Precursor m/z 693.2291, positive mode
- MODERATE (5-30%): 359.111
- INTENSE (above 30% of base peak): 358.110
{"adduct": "[2M+Na]+", "neutral_mass": "335.1194", "formula": "C15H15F2N5O2", "instrument": "Bruker timsTOF Pro 2", "collision_energy": "40 eV", "ccs": "236.8"}
